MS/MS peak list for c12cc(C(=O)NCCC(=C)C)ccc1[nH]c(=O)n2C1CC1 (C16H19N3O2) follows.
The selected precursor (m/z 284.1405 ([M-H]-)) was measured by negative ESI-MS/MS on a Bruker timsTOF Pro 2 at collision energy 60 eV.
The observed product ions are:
89.027 <4.2>; 115.030 <13.2> <C7H3N2->; 116.038 <17.7> <C7H4N2->; 117.020 <2.3> <C7H3NO->; 117.046 <11.8> <C7H5N2->; 130.054 <2.9> <C8H6N2->; 131.025 <23.3> <C7H3N2O->; 132.033 <26.0> <C7H4N2O->; 142.044 <5.6>; 143.025 <4.5> <C8H3N2O->; 144.033 <100.0> <C8H4N2O->; 159.043 <6.1>; 160.051 <2.8> <C8H6N3O->; 170.035 <11.9> <C9H4N3O->; 173.070 <4.7> <C10H9N2O->; 175.038 <2.3> <C8H5N3O2->; 185.059 <6.3>; 187.039 <26.6> <C9H5N3O2->; 200.048 <52.7> <C10H6N3O2->
